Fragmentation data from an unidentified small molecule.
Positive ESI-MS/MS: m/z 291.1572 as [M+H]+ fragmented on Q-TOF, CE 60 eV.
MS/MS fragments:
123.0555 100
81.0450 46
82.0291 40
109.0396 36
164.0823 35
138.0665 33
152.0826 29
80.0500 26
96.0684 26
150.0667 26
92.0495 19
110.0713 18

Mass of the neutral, [M+H]+ basis: 291.1572 - 1.0073 = 290.1499 Da
Even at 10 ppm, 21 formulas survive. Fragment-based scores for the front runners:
C10H19FN6O3 -1.2 ppm, 86%
C13H18N6O2 +2.8 ppm, 100%
C11H23N4O3P -2.9 ppm, 86%
C8H19ClN10 +5.7 ppm, 91%
C8H16F2N10 -9.7 ppm, 91%
Given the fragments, C13H18N6O2 is the most plausible formula (+2.8 ppm; RDBE 8).
Proposed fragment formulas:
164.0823 C8H10N3O+, loss of C5H9N3O
152.0826 C7H10N3O+, loss of C6H9N3O
150.0667 C7H8N3O+, loss of C6H11N3O
138.0665 C6H8N3O+, loss of C7H11N3O
123.0555 C6H7N2O+, loss of C7H12N4O
109.0396 C5H5N2O+, loss of C8H14N4O
96.0684 C5H8N2+, loss of C8H11N4O2
81.0450 C4H5N2+, loss of C9H14N4O2
80.0500 C5H6N+, loss of C8H13N5O2
Annotation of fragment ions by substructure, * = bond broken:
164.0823 *CN(C*)c1cc(C)nc(OC)n1
123.0555 *c1cc(C)nc(OC)n1
All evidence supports C13H18N6O2 with the connectivity COc1nc(C)cc(N2CC(OC)C(c3c[nH]nn3)C2)n1.
